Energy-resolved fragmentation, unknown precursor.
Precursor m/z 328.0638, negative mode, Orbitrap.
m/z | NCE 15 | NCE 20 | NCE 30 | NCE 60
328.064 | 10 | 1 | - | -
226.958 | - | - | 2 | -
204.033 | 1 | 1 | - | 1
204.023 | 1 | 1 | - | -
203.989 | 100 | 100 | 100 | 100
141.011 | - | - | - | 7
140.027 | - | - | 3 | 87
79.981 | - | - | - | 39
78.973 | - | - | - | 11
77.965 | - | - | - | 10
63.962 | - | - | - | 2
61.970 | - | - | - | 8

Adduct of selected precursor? [M-H]-
Best-fit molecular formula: C12H16ClN5O2S
Putative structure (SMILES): Cc1cc(S(=O)(=O)NCc2nc(N(C)C)n[nH]2)ccc1Cl
